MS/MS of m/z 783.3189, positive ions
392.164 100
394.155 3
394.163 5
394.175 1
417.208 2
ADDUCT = [2M+H]+
FORMULA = C19H25N3O4S
FRAGMENTS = 392.164 C19H26N3O4S+
INSTRUMENT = Bruker timsTOF Pro 2
COLLISION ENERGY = 20 eV
CCS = 280.2
